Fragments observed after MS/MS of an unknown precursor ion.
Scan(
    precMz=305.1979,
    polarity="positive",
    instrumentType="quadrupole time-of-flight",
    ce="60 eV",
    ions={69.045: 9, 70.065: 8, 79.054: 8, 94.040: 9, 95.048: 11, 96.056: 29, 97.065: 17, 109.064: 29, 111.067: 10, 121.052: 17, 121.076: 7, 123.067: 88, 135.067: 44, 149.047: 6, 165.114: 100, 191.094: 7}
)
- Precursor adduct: [M+H]+
- What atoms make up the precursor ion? C16H25N4O2+
- The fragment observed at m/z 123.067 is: C5H7N4+
- Neutral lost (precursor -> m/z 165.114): C8H12O2
- Top-ranked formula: C16H24N4O2
- Report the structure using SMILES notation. O=C(CCC1CCCOC1)Nc1cncnc1N1CCCC1
